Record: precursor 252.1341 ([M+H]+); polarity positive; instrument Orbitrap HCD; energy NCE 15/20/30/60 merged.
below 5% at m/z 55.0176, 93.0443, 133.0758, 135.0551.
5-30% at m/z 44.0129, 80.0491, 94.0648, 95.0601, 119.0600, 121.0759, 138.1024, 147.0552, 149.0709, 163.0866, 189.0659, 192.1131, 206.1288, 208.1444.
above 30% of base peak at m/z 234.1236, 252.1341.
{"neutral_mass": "251.1270", "precursor_ion": "C12H18N3O3+", "fragments": "234.1236 C12H16N3O2+, 192.1131 C10H14N3O+, 121.0759 C7H9N2+", "formula": "C12H17N3O3", "rdbe": "6", "groups": "carboxylic acid, lactam, pyrazole", "smiles": "CCN1C(=O)CCC(C(=O)O)C1c1cnn(C)c1"}
